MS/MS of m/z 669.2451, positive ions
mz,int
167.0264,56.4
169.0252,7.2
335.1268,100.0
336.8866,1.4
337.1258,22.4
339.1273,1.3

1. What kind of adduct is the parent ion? [2M+H]+
2. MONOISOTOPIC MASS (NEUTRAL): 334.1197
3. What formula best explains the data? C16H19ClN4O2
4. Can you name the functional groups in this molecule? amide; benzene ring; piperidine; aryl chloride
5. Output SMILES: Cc1cc(Cl)c(C(=O)N2CCC(c3nc(=O)[nH][nH]3)CC2)cc1C
6. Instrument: Bruker timsTOF Pro 2
7. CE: 20/40/60 eV combined
8. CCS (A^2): 237.0
